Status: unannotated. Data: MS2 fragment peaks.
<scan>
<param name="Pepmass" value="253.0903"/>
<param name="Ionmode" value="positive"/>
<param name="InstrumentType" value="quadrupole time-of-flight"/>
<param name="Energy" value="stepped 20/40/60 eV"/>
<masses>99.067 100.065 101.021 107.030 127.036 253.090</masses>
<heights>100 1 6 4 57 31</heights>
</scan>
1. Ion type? [M+H]+
2. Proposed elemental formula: C11H10F2N4O
3. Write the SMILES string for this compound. Cn1cnnc1NC(=O)Cc1ccc(F)cc1F
